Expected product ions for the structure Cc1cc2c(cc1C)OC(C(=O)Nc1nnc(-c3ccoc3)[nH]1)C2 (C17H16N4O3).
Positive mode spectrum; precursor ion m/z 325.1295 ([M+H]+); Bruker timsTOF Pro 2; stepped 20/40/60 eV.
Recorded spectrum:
#1 '81.045','0.05'
#2 '91.055','0.20' <C7H7+>
#3 '103.055','0.04' <C8H7+>
#4 '115.055','0.04' <C9H7+>
#5 '117.070','0.06' <C9H9+>
#6 '119.086','0.72' <C9H11+>
#7 '123.067','0.19' <C5H7N4+>
#8 '131.086','0.05' <C10H11+>
#9 '147.081','0.48' <C10H11O+>
#10 '149.046','0.11' <C6H5N4O+>
#11 '151.062','0.78' <C6H7N4O+>
#12 '161.047','0.06' <C7H5N4O+>
#13 '175.076','0.09' <C11H11O2+>
#14 '177.041','0.23' <C7H5N4O2+>
#15 '307.119','0.05' <C17H15N4O2+>
#16 '325.131','1.00' <C17H17N4O3+>
